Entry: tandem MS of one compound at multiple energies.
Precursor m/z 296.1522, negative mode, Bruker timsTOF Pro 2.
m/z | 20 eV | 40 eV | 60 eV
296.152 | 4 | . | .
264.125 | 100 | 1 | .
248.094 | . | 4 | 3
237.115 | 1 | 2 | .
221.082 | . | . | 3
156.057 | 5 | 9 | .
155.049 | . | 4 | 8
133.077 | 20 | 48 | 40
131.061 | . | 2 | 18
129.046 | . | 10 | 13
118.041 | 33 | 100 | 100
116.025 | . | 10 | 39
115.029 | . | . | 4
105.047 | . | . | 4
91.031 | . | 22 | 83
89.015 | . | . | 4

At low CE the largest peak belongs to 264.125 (C15H14N5-); by high CE, 118.041 (C6H4N3-) is largest.
{"adduct": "[M-H]-", "formula": "C16H19N5O", "smiles": "COC1CC(c2nc(C)c(C)[nH]2)N(c2ccc(C#N)cn2)C1"}
